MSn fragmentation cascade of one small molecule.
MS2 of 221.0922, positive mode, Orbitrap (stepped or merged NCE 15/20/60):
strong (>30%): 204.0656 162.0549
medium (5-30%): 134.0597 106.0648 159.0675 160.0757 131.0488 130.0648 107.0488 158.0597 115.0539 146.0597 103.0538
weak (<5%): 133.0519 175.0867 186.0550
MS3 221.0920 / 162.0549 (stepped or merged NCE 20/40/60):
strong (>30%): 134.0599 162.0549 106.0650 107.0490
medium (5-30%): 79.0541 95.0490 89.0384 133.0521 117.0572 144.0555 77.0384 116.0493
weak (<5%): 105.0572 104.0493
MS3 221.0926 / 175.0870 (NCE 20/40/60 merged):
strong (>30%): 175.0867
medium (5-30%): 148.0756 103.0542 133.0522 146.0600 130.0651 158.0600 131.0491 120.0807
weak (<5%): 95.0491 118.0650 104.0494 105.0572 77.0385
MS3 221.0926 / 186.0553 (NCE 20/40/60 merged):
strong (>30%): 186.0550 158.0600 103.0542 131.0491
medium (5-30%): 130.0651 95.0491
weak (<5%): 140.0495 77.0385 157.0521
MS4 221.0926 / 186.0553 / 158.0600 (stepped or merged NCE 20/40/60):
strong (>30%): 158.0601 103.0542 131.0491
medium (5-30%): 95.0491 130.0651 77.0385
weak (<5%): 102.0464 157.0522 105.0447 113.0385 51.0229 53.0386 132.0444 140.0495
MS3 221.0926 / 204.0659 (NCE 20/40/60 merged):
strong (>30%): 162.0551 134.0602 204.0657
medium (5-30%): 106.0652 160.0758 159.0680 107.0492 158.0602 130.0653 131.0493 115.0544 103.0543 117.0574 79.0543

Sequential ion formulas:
C11H13N2O3+, minus C2H5NO gives C9H8NO2+
C11H13N2O3+, minus CH2O2 gives C10H11N2O+
C11H13N2O3+, minus H5NO gives C11H8NO2+, minus CO gives C10H8NO+
C11H13N2O3+, minus H3N gives C11H10NO3+
1. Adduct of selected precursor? [M+H]+
2. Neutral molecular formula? C11H12N2O3
3. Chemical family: Organoheterocyclic compounds > Indoles and derivatives > Tryptamines and derivatives
4. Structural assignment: NC(Cc1c[nH]c2ccc(O)cc12)C(=O)O
5. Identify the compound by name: 5-hydroxy-L-tryptophan
